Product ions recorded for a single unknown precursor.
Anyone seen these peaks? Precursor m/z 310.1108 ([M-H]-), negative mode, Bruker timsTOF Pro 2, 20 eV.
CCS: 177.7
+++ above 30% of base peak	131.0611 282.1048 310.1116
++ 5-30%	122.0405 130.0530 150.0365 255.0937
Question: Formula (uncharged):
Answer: C16H14FN5O
Question: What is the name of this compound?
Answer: N-[(3-fluorophenyl)methyl]-3-methyl-4-(1H-1,2,3,4-tetrazol-1-yl)benzamide
Question: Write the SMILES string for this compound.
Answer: Cc1cc(C(=O)NCc2cccc(F)c2)ccc1-n1cnnn1
